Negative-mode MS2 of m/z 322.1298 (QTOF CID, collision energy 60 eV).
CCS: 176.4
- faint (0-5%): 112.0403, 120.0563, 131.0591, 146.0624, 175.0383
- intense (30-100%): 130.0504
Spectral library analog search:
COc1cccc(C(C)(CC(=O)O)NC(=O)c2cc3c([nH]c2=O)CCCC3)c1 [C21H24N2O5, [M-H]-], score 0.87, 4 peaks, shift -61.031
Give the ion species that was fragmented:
[M-H]-
Proposed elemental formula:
C16H21NO6
What's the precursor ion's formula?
C16H20NO6-
Determine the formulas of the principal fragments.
175.0383 C10H7O3-; 146.0624 C9H8NO-; 131.0591 C5H9NO3-; 130.0504 C5H8NO3-
Fragment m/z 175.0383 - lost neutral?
C6H13NO3
Candidate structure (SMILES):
COc1cc(CCC(=O)N2CCOC(C(=O)O)C2)cc(OC)c1
Compound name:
4-[3-(3,5-dimethoxyphenyl)propanoyl]morpholine-2-carboxylic acid
